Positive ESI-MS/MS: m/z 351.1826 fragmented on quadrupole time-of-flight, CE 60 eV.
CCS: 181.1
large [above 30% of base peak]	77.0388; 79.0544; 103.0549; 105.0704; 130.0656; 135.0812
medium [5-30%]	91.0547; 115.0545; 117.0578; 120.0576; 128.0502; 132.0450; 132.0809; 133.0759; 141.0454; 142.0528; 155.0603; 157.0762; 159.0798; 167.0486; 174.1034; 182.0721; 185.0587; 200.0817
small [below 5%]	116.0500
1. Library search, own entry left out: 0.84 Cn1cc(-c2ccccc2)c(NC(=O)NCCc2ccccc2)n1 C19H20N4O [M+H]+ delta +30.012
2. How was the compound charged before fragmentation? [M+H]+
3. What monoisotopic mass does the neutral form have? 350.1743
4. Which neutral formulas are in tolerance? C14H27ClF4N2O (+1.5 ppm), C16H30O6S (-2.8 ppm), C20H22N4O2 (+3.0 ppm), C14H27FN4O3S (-9.9 ppm); 45 CHNOPSFCl formulas within 10 ppm
5. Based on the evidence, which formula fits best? C20H22N4O2
6. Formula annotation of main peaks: 105.0704 C8H9+, 103.0549 C8H7+, 79.0544 C6H7+
7. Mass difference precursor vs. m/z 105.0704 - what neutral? C12H14N4O2
8. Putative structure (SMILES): COc1cccc(CCNC(=O)Nc2nn(C)cc2-c2ccccc2)c1
